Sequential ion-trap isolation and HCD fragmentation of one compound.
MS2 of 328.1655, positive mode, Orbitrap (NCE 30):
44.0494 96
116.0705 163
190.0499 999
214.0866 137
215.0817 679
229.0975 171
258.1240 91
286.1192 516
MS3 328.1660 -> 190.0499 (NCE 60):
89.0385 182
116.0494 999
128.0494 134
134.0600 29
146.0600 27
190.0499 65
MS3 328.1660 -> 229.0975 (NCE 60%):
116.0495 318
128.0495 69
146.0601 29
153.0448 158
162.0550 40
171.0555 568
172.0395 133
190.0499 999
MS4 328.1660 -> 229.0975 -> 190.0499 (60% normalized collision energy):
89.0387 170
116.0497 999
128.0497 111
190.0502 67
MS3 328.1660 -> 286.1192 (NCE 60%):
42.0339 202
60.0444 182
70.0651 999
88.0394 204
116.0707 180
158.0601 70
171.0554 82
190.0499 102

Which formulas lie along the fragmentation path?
C18H22N3O3+ -(C5H9NO)-> C13H13N2O2+
C18H22N3O3+ -(C3H6)-> C15H16N3O3+
Adduct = [M+H]+
Formula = C18H21N3O3
Smiles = c12ccccc1cc(C(=O)N1CCCNC(=O)C1)c(OCCC)n2
